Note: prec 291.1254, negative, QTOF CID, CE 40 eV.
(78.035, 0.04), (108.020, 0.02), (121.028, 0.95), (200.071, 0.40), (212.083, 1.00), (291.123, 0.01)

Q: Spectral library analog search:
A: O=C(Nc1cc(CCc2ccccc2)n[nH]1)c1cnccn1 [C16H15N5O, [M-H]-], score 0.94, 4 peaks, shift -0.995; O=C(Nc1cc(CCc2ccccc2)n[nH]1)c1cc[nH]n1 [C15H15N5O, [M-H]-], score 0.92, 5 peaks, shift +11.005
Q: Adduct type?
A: [M-H]-
Q: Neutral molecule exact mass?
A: 292.1324
Q: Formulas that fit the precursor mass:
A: C17H16N4O (+0.9 ppm), C16H21ClN2O (-5.4 ppm), C13H24O5S (-6.1 ppm); 24 CHNOPSFCl formulas within 10 ppm
Q: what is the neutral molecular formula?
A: C17H16N4O
Q: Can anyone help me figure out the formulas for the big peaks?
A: 212.083 C12H10N3O-; 200.071 C10H8N4O-; 121.028 C5H3N3O-
Q: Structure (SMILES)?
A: O=C(Nc1cc(CCc2ccccc2)n[nH]1)c1cccnc1
